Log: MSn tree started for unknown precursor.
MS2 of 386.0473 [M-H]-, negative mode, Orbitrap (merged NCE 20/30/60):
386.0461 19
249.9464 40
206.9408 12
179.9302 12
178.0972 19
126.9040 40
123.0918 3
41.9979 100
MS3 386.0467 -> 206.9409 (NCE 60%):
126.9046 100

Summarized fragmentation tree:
C13H17IN5O- -(C9H13N3O)-> C4H4IN2-
- Identify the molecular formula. C13H18IN5O
- SMILES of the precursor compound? Cn1ncc(I)c1C(=O)NCc1cc(C(C)(C)C)n[nH]1
